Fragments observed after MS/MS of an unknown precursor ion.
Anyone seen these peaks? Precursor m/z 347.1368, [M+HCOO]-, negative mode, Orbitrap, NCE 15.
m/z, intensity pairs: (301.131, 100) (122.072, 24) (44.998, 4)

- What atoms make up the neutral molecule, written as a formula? C15H18N4O3
- Give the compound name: N-(3,4-DIMETHOXYPHENYL)-1H,4H,5H,6H,7H-IMIDAZO[4,5-C]PYRIDINE-5-CARBOXAMIDE
- Structural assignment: COc1ccc(NC(=O)N2CCc3nc[nH]c3C2)cc1OC
